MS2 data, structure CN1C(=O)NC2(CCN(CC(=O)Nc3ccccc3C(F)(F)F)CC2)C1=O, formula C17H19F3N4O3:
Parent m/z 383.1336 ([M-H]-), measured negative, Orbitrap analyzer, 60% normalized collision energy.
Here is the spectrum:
Dominant, above 30% of base peak: 160.0370, 166.0612. Intermediate, 5-30%: 81.0451, 135.0615, 140.0309, 194.0925. Minor, below 5%: 109.0401 [C5H5N2O-], 120.0246.
